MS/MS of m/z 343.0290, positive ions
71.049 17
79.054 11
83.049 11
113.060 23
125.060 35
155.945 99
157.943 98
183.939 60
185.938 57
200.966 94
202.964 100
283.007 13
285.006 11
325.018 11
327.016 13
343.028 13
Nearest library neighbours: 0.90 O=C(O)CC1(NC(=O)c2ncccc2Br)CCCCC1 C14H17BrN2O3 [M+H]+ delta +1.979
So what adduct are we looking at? [M+H]+
Which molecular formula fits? C13H15BrN2O4
Neutral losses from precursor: C2H4O2 (acetic acid) to 283.007
Structural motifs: carboxylic acid, amide, pyridine, aryl bromide
Candidate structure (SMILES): O=C(O)CC1(NC(=O)c2ccc(Br)cn2)CCOCC1
MS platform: Bruker timsTOF Pro 2
Which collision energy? 20/40/60 eV combined
CCS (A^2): 166.6
